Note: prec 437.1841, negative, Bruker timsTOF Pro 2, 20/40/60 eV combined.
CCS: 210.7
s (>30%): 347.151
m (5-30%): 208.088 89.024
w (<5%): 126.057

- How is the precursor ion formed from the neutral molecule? [M+CH3COO]-
- Elemental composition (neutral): C21H22N4O3
- SMILES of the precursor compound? CCOc1ccc2c(c1)C(NC(=O)c1cn(-c3cccc(C)c3)nn1)CCO2
